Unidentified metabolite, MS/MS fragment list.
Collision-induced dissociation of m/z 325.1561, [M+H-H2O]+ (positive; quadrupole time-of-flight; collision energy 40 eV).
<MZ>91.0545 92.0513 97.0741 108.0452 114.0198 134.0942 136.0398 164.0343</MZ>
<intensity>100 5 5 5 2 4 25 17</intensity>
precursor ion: C19H21N2O3+
diagnostic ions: 91.0545 = benzyl/tropylium
formula: C19H22N2O4
rdbe: 10
smiles: Cc1ncc(C(=O)O)cc1C(=O)N(Cc1ccccc1)CC(C)(C)O
